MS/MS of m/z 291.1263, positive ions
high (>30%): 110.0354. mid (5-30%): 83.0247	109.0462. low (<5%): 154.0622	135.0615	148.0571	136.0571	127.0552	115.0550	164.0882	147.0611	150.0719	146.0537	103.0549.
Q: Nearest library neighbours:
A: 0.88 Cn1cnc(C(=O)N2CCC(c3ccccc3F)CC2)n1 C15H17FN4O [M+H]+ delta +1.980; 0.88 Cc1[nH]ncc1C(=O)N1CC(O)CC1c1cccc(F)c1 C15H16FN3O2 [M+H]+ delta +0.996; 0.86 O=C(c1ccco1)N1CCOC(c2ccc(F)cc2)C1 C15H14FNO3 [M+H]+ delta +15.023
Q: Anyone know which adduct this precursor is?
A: [M+H]+
Q: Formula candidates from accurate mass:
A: C13H22O5S (+0.8 ppm), C14H15FN4O2 (+3.9 ppm), C9H21F2N2O4P (-5.8 ppm); 30 CHNOPSFCl formulas within 10 ppm
Q: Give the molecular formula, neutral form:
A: C14H15FN4O2
Q: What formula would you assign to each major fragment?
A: 154.0622 C6H8N3O2+; 148.0571 C9H7FN+; 135.0615 C9H8F+; 110.0354 C4H4N3O+; 109.0462 C7H6F+
Q: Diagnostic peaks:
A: 109.0462 = fluorobenzyl
Q: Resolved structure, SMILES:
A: Cn1ncc(C(=O)N2CCOC(c3ccccc3F)C2)n1
Q: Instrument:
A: Bruker timsTOF Pro 2
Q: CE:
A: 40 eV
Q: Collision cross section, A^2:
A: 162.9
